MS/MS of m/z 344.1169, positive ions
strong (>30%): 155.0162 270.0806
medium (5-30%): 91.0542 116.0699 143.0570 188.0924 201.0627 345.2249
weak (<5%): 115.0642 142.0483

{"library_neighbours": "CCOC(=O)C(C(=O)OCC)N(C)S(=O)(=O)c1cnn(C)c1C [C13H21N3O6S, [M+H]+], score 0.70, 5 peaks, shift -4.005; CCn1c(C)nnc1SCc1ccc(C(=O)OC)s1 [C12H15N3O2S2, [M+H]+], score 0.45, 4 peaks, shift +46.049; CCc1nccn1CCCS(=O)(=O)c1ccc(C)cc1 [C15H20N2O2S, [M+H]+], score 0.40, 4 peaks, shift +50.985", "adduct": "[M+H]+", "candidate_formulas": "C15H21NO6S (+1.9 ppm), C8H22ClN9S2 (-9.3 ppm), C8H13F4N9O2 (-9.4 ppm); 68 CHNOPSFCl formulas within 10 ppm", "formula": "C15H21NO6S", "fragments": "270.0806 C12H16NO4S+, 188.0924 C8H14NO4+, 155.0162 C7H7O2S+, 143.0570 C6H9NO3+, 116.0699 C5H10NO2+", "groups": "ester; sulfonamide; benzene ring", "smiles": "c1(C)ccc(S(=O)(=O)N(C)C(C(=O)OCC)C(=O)OCC)cc1", "instrument": "Bruker timsTOF Pro 2", "collision_energy": "20 eV", "ccs": "183.7"}
